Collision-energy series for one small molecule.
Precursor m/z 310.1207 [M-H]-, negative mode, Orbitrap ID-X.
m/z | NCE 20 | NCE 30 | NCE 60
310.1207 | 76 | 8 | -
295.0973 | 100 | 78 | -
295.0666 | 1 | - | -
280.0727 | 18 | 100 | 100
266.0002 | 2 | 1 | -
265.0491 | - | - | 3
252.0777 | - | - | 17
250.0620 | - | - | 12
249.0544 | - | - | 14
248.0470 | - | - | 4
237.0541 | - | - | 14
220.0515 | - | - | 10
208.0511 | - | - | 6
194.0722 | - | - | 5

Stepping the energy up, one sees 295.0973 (C16H13N3O3-) lose its lead to 280.0727 (C15H10N3O3-).
{"fragments": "295.0973 C16H13N3O3-; 280.0727 C15H10N3O3-; 252.0777 C14H10N3O2-; 250.0620 C14H8N3O2-", "formula": "C17H17N3O3", "smiles": "COc1cc(Nc2ncnc3ccccc23)cc(OC)c1OC"}
